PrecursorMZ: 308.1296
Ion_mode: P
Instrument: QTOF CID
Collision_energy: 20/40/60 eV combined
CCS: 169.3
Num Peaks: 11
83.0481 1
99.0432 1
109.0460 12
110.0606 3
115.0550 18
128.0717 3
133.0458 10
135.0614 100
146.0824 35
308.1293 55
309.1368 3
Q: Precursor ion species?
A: [M+H]+
Q: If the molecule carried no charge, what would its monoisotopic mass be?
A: 307.1220
Q: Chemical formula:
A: C16H18FNO4
Q: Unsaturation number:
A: 8
Q: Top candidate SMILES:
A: O=C(C1CCc2cc(F)ccc21)N1CCC(O)(C(=O)O)CC1
Q: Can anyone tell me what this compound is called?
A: 1-(5-fluoro-2,3-dihydro-1H-indene-1-carbonyl)-4-hydroxypiperidine-4-carboxylic acid
